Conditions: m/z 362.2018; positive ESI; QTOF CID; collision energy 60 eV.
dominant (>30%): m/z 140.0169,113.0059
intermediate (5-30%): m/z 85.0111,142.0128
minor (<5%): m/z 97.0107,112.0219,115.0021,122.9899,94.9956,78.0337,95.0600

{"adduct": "[M+H]+", "formula": "C18H27N5OS", "smiles": "CN(Cc1cc(C(N)=O)cs1)CC1CCCN(C)C1c1cnn(C)c1"}
